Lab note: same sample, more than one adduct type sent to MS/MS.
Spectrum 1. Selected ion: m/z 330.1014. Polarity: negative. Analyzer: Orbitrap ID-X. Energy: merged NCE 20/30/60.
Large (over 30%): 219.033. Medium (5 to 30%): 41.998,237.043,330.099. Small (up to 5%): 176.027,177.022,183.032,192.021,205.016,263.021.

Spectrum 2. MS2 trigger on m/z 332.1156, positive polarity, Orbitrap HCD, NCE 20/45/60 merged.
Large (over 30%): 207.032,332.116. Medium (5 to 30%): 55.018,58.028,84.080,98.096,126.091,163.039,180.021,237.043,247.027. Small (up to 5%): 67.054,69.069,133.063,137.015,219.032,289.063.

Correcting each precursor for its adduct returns 331.1087 from 330.1014 as [M-H]-, 331.1083 from 332.1156 as [M+H]+.
Formula	C17H18ClN3O2
Fragments	from the [M-H]- precursor, 219.033 C11H8ClN2O-; 205.016 C10H6ClN2O-; 177.022 C9H6ClN2-; 41.998 CNO-
Smiles	O=C(Cn1cnc(-c2ccc(Cl)cc2)cc1=O)NC1CCCC1
